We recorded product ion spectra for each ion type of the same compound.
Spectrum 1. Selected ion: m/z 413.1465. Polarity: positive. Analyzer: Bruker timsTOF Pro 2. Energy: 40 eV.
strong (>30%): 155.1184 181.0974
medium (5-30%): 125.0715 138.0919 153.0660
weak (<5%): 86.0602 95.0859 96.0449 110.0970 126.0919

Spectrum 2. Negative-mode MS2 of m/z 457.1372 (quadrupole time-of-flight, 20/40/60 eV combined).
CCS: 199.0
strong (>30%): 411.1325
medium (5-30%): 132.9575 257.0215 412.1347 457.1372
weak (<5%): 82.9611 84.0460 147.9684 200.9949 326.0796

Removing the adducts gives 412.1392 from 413.1465 as [M+H]+; 412.1390 from 457.1372 as [M+HCOO]-.
Identify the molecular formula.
C15H23F3N4O4S
Fragmentation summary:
from the [M+H]+ precursor, 181.0974 C9H13N2O2+, 155.1184 C8H15N2O+, 153.0660 C7H9N2O2+, 138.0919 C8H12NO+, 125.0715 C6H9N2O+
Compound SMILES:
O=C(NC1CCN(S(=O)(=O)C(F)(F)F)CC1)N1CCC(N2CCCC2=O)C1
Compound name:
2-oxo-N-(1-trifluoromethanesulfonylpiperidin-4-yl)-[1,3'-bipyrrolidine]-1'-carboxamide
